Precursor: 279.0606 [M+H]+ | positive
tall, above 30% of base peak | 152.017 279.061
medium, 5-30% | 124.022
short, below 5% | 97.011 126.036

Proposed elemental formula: C13H11FN2O2S
Total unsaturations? 9
Tentative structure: O=C(Nc1ccc(O)cc1F)c1scnc1C1CC1
Which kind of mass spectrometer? Bruker timsTOF Pro 2
Which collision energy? 20 eV
CCS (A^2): 166.0
